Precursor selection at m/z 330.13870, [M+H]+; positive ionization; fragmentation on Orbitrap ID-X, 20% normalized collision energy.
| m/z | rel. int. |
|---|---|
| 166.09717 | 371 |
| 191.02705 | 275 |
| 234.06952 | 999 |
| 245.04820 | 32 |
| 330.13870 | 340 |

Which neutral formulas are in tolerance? C10H18F3N5O4 (+1.0 ppm), C16H19N5OS (+1.2 ppm), C13H20FN5O2S (-2.3 ppm), C14H21FN3O3P (+2.9 ppm), C15H24ClN3OS (-4.4 ppm); 21 CHNOPSFCl formulas within 5 ppm. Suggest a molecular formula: C16H19N5OS. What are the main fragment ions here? 234.06952 C11H12N3OS+; 191.02705 C9H7N2OS+; 166.09717 C8H12N3O+. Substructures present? amide, pyrazole, thiazole. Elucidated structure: n1c(C)cc(C)n1CCNC(=O)c1nc(-n2cccc2)sc1C.
